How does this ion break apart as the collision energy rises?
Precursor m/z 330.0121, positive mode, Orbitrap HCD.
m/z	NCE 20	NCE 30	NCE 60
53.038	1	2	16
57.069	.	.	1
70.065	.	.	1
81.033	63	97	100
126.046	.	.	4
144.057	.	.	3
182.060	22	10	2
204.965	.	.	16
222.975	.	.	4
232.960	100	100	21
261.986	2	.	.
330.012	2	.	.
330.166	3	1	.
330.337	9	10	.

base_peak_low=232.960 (C11H6BrO+); base_peak_high=81.033 (C5H5O+)
ADDUCT: [M+H]+
FRAGMENTS: 232.960 C11H6BrO+; 204.965 C10H6Br+; 182.060 C12H8NO+; 81.033 C5H5O+; 53.038 C4H5+
FORMULA: C16H12BrNO2
SMILES: O=C(NCc1ccco1)c1cccc2c(Br)cccc12
